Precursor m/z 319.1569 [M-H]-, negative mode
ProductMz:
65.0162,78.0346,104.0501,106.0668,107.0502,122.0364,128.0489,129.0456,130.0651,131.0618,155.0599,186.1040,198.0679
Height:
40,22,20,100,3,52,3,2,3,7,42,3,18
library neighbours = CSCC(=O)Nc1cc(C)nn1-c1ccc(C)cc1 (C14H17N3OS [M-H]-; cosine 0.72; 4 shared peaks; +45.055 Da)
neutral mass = 320.1637
formula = C19H20N4O
smiles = Cc1ccc(-n2nc(C)cc2NC(=O)CCc2ccncc2)cc1
instrument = Bruker timsTOF Pro 2
collision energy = 60 eV
ccs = 185.6
